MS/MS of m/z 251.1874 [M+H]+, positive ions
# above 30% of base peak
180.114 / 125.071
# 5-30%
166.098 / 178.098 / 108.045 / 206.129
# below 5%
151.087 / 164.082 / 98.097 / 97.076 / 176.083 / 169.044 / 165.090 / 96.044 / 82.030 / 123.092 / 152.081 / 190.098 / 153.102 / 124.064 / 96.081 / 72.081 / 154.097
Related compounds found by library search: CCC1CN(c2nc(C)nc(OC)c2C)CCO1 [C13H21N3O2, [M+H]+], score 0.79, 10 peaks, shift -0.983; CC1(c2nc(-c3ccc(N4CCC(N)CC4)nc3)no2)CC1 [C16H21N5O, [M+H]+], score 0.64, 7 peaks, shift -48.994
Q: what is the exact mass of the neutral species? 250.1794
Neutral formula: C13H22N4O
Fragmentation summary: 206.129 C11H16N3O+; 180.114 C9H14N3O+; 178.098 C9H12N3O+; 166.098 C8H12N3O+; 164.082 C8H10N3O+; 151.087 C8H11N2O+; 125.071 C6H9N2O+; 108.045 C6H6NO+
Name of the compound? 4-(4-ethylpiperazin-1-yl)-6-methoxy-2,5-dimethylpyrimidine
Structure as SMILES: C1CN(c2nc(C)nc(OC)c2C)CCN1CC
Which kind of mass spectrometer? Bruker timsTOF Pro 2
Energy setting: 40 eV
CCS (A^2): 156.7
